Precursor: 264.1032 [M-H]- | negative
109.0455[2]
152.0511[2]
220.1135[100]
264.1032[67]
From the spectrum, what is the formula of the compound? C14H16FNO3
Substructures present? carboxylic acid, amide, benzene ring, piperidine, aryl fluoride
Connectivity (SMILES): Cc1cc(C(=O)N2CCCC(C(=O)O)C2)ccc1F
Which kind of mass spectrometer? Orbitrap ID-X
Which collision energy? 20% (normalized)
